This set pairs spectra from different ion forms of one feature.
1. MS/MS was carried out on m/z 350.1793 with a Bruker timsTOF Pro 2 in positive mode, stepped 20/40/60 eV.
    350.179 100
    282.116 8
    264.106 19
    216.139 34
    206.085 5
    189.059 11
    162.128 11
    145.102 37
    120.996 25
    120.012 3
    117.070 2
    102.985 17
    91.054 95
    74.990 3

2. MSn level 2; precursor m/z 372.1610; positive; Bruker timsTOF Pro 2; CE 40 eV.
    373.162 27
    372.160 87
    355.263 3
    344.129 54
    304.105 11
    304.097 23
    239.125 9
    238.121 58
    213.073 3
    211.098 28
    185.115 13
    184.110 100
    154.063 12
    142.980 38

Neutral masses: 349.1720 from 350.1793 as [M+H]+, 349.1718 from 372.1610 as [M+Na]+.
What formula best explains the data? C19H27NO3S
Fragment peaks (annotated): from the [M+H]+ precursor, 264.106 C14H18NO2S+, 216.139 C14H18NO+, 145.102 C11H13+, 120.996 C3H5O3S+, 91.054 C7H7+
Top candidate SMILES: O=C(CCS(=O)(=O)C1CCCC1)NCC1(c2ccccc2)CCC1
